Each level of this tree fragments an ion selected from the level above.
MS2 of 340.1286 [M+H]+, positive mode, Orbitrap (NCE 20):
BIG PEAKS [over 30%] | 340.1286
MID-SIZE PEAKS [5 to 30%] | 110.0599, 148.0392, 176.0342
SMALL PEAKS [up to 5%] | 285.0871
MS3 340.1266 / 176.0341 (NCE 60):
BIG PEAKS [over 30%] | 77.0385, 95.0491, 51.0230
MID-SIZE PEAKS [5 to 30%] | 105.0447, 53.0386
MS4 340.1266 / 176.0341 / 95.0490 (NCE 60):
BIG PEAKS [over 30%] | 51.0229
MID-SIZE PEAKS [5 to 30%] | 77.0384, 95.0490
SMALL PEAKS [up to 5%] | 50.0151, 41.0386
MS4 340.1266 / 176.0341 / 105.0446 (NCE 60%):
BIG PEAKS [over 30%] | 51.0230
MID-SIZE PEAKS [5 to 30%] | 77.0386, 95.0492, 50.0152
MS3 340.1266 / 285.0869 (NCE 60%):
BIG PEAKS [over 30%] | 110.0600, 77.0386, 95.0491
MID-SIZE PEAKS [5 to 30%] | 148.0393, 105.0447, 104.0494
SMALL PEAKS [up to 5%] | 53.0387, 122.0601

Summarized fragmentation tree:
C18H18N3O4+, minus C9H12N2O gives C9H6NO3+
C18H18N3O4+, minus C3H5N gives C15H13N2O4+
- Give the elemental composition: C18H17N3O4
- Give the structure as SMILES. Cc1cc(OC2CN(C(=O)Cn3c(=O)oc4ccccc43)C2)ccn1
